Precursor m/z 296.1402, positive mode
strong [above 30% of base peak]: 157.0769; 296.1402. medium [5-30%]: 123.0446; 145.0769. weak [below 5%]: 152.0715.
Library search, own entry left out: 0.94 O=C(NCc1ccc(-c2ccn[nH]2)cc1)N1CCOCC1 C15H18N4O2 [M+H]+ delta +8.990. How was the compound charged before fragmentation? [M+H]+. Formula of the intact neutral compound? C17H17N3O2. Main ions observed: 157.0769 C10H9N2+; 145.0769 C9H9N2+; 123.0446 C7H7O2+. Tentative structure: CCc1ccc(C(=O)NCc2cnn(-c3ccccc3)c2)o1. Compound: 5-ethyl-N-[(1-phenyl-1H-pyrazol-4-yl)methyl]furan-2-carboxamide. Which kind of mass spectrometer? Bruker timsTOF Pro 2. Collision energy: 20 eV. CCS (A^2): 178.3.
